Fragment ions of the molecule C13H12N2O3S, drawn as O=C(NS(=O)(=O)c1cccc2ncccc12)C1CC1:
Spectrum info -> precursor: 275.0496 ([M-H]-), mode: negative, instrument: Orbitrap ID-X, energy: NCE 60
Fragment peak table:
41.9981;24
84.0449;7
128.0500;9
143.0608;12
144.0448;100
